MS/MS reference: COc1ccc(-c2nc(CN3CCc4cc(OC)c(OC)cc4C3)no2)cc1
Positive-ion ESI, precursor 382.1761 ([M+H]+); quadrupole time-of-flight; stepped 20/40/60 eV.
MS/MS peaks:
mz <- c(382.1767, 231.1134, 206.1183, 191.0909, 190.0867, 179.1069, 178.0990, 177.0900, 176.0712, 175.0993, 174.0918, 165.0913, 164.0835, 163.0752, 160.0762, 149.0600, 146.0721, 135.0449, 121.0654)
i <- c(6, 8, 100, 4, 4, 4, 5, 4, 3, 7, 10, 14, 5, 3, 3, 2, 4, 7, 3)
ion <- c("C21H24N3O4+", "C13H15N2O2+", "C12H16NO2+", NA, "C11H12NO2+", "C11H15O2+", "C9H12N3O+", "C11H13O2+", "C10H10NO2+", "C11H13NO+", "C11H12NO+", "C10H13O2+", NA, "C10H11O2+", "C10H10NO+", "C9H9O2+", "C8H8N3+", "C8H7O2+", "C8H9O+")
